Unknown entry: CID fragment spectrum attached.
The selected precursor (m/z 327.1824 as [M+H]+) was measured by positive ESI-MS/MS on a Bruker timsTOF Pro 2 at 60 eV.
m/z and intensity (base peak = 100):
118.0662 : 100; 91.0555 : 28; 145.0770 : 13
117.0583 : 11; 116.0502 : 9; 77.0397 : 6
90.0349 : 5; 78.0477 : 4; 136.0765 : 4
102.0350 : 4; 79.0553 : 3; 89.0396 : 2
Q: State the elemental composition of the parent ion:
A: C18H23N4O2+
Q: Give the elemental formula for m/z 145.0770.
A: C9H9N2+
Q: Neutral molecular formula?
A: C18H22N4O2
Q: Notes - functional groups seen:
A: amide; alcohol; pyridine; imidazole
Q: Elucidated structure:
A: O=C(NC1CC(Cn2ccnc2)CC1O)c1cc(C2CC2)ccn1
Q: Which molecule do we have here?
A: rac-4-cyclopropyl-N-[(1R,2R)-2-hydroxy-4-[(1H-imidazol-1-yl)methyl]cyclopentyl]pyridine-2-carboxamide
